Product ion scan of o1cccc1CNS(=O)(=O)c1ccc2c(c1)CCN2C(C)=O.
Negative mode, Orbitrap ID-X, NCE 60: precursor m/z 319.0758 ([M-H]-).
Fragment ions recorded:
m/z=41.0027, i=9, assignment=C2HO-; m/z=49.0078, i=6, assignment=C4H-; m/z=63.9618, i=41, assignment=O2S-; m/z=64.9697, i=99, assignment=HO2S-; m/z=67.0183, i=34, assignment=C4H3O-; m/z=93.0342, i=5;
m/z=118.0291, i=15; m/z=118.0656, i=10, assignment=C8H8N-; m/z=124.0559, i=7; m/z=145.0764, i=9; m/z=159.0682, i=9, assignment=C10H9NO-; m/z=160.0759, i=100, assignment=C10H10NO-;
m/z=175.0869, i=8; m/z=181.0193, i=12, assignment=C8H7NO2S-; m/z=224.0376, i=18, assignment=C10H10NO3S-; m/z=239.0486, i=20, assignment=C10H11N2O3S-
